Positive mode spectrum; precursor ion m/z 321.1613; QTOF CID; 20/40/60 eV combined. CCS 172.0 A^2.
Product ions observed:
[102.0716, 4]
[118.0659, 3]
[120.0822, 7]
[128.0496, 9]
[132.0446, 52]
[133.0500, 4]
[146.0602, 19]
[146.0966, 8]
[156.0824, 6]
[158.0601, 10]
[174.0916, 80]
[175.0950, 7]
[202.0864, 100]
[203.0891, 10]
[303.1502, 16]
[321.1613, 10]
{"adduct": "[M+H]+", "formula": "C17H21FN2O3", "name": "3-{3-[(2S,4S)-4-fluoro-2-(hydroxymethyl)pyrrolidin-1-yl]-3-oxopropyl}-1,2,3,4-tetrahydroquinolin-2-one", "smiles": "O=C1Nc2ccccc2CC1CCC(=O)N1CC(F)CC1CO"}
